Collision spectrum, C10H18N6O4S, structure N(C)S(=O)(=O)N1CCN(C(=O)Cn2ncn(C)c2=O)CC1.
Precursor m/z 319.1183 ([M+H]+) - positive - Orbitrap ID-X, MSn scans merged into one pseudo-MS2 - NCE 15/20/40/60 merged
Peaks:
226.1299;100 <C9H16N5O2+>, 112.0505;85 <C4H6N3O+>, 87.0916;32 <C4H11N2+>, 55.0290;22, 319.1182;10 <C10H19N6O4S+>, 140.0454;5 <C5H6N3O2+>, 44.0495;4 <C2H6N+>
